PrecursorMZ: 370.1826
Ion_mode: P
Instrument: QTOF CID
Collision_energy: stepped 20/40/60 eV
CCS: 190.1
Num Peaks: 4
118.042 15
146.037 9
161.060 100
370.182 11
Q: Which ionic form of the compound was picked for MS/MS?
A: [M+H]+
Q: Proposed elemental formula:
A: C22H24FNO3
Q: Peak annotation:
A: 146.037 C9H6O2+; 118.042 C8H6O+
Q: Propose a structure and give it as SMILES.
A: OCC1(Cc2ccc(F)cc2)CCN(Cc2cc3cc(OC)ccc3o2)C1
